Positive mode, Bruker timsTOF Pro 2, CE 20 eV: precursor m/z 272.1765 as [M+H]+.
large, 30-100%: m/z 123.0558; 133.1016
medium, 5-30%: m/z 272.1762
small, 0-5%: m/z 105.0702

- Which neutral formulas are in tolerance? C16H21N3O (+2.8 ppm), C14H26NO2P (-3.3 ppm), C10H23F2N3O3 (-5.6 ppm); 9 CHNOPSFCl formulas within 10 ppm
- Formula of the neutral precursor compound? C16H21N3O
- Determine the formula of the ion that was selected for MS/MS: C16H22N3O+
- Resolved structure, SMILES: CCc1ccc(CCNC(=O)c2cc(C)n(C)n2)cc1
